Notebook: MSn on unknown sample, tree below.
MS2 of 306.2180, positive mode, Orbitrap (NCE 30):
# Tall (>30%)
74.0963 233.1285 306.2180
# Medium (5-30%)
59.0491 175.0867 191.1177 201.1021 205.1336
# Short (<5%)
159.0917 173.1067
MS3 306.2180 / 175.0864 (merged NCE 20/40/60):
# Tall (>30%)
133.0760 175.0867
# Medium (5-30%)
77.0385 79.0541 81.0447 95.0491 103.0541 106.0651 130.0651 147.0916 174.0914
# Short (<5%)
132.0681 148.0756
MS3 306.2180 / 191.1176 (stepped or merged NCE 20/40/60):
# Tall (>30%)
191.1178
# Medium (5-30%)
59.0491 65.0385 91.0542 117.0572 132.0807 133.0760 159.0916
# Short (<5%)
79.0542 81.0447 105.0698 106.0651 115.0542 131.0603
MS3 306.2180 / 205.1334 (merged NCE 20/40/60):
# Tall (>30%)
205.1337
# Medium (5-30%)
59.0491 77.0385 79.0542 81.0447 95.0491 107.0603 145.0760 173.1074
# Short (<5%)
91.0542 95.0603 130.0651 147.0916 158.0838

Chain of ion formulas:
C17H28N3O2+, minus C7H17NO gives C10H11N2O+
C17H28N3O2+, minus C6H13NO gives C11H15N2O+
C17H28N3O2+, minus C5H11NO gives C12H17N2O+
Q: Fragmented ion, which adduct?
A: [M+H]+
Q: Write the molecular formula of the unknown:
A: C17H27N3O2
Q: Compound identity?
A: N,N-diethyl-1-[1-(2-methoxyethyl)-1H-pyrazol-5-yl]bicyclo[2.1.1]hexane-5-carboxamide
Q: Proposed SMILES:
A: C(Cn1nccc1C12CCC(C1)C2C(=O)N(CC)CC)OC
